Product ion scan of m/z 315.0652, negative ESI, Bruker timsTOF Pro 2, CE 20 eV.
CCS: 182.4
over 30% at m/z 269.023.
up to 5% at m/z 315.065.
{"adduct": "[M-H]-", "neutral_mass": "316.0727", "formula": "C15H13ClN4O2", "fragments": "269.023 C13H6ClN4O-", "smiles": "C(C)OC(=O)Nc1c(-c2ccc(Cl)cc2)nc2ncccn12"}
